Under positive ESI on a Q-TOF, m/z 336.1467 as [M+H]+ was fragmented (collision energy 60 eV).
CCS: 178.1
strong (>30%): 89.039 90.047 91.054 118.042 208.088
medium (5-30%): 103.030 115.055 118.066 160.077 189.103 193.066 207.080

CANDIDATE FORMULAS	C8H24ClFN7O2P (-2.2 ppm), C18H17N5O2 (+3.6 ppm), C15H21ClF3N3 (+5.4 ppm), C9H20F3N5O5 (-6.7 ppm), C13H15F2N9 (-7.2 ppm); 47 CHNOPSFCl formulas within 10 ppm
FORMULA	C18H17N5O2
DIAGNOSTIC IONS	91.054 = benzyl/tropylium
SMILES	N#Cc1cccnc1NCc1ccc(C(=O)N2CCNC(=O)C2)cc1
